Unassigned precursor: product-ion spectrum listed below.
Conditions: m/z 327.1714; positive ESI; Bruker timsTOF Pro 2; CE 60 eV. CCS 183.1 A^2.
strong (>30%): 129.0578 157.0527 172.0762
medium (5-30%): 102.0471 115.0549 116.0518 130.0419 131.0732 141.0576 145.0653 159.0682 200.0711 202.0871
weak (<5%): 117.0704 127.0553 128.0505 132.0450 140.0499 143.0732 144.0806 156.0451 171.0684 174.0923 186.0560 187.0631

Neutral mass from [M+H]+: 327.1714 - 1.0073 = 326.1641 Da.
At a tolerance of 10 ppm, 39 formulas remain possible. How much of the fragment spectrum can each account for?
C12H22N8OS +1.2 ppm, 95%
C19H22N2O3 +3.3 ppm, 98%
C12H19FN8O2 +8.0 ppm, 95%
Result: C19H22N2O3 (+3.3 ppm, RDBE 10). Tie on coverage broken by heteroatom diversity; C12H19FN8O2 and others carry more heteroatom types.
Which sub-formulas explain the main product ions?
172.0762 C11H10NO+, loss of C8H13NO2
159.0682 C10H9NO+, loss of C9H14NO2
157.0527 C10H7NO+, loss of C9H16NO2
141.0576 C10H7N+, loss of C9H16NO3
129.0578 C9H7N+, loss of C10H16NO3
Each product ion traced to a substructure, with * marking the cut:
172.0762 *c1cc2ccc(OC)cc2nc1C
141.0576 *c1ccc2cc(*)c(C)nc2c1
The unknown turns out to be 7-methoxy-2-methyl-3-{2-oxa-7-azaspiro[4.4]nonane-7-carbonyl}quinoline; its formula is C19H22N2O3 and its SMILES is COc1ccc2cc(C(=O)N3CCC4(CCOC4)C3)c(C)nc2c1.
